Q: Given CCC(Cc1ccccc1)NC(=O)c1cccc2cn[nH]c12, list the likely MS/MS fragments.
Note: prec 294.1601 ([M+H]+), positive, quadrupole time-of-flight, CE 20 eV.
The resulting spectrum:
91.055, 6; 144.056, 8; 145.041, 100; 162.067, 12; 294.161, 24
CCS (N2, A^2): 168.2
